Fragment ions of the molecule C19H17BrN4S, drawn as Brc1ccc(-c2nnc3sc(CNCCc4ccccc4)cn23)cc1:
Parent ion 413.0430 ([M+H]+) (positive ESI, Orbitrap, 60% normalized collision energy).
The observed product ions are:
# High (> 30 %)
44.9793, 58.9949, 83.9901, 99.0010, 111.0010, 279.9538 [C10H7BrN3S+], 291.9539 [C11H7BrN3S+]
# Mid (5–30 %)
55.0290, 68.9792, 70.9948, 105.0697 [C8H9+], 181.9599, 221.9663
# Low (≤ 5 %)
56.9792, 134.0964 [C9H12N+], 247.9812
